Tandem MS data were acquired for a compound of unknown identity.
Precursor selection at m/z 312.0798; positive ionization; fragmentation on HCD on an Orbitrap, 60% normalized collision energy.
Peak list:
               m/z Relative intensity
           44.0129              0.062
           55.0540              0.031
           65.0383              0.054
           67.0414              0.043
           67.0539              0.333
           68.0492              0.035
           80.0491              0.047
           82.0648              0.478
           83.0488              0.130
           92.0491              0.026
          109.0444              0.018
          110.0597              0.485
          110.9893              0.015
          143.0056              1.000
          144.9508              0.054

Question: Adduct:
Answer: [M+H]+
Question: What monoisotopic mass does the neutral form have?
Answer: 311.0724
Question: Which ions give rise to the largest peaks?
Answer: 143.0056 C7H5ClF+; 110.0597 C6H8NO+; 83.0488 C5H7O+; 82.0648 C5H8N+; 67.0539 C5H7+
Question: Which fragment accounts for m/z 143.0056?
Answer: C7H5ClF+
Question: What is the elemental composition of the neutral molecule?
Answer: C15H15ClFNO3
Question: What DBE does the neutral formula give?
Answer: 8
Question: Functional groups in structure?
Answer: amide, methoxy, benzene ring, furan, aryl fluoride, aryl chloride
Question: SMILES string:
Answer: O=C(Cc1c(F)cccc1Cl)NCC(OC)c1ccco1
